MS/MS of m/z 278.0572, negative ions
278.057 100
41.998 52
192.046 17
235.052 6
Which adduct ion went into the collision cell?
[M-H]-
Exact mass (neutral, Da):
279.0655
Q: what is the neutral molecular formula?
C12H10FN3O4
Diagnostic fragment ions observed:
41.998 = cyanate
Assign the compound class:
Azolidines / Imidazolidines
Compound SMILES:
NC(=O)C1CC2(NC(=O)NC2=O)c2cc(F)ccc2O1
Putative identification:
Fidarestat
Instrument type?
Orbitrap ID-X
Which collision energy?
NCE 20/30/60 merged
